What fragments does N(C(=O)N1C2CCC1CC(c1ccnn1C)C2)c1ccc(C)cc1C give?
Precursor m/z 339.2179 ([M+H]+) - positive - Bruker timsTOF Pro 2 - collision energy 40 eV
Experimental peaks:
HIGH (over 30%): 192.1501 [C11H18N3+]
MID (5 to 30%): 82.0660 [C5H8N+]; 110.0974 [C7H12N+]; 175.1237 [C11H15N2+]; 339.2188 [C20H27N4O+]
LOW (up to 5%): 93.0704 [C7H9+]; 95.0609 [C5H7N2+]; 109.0767 [C6H9N2+]
Collision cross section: 189.5
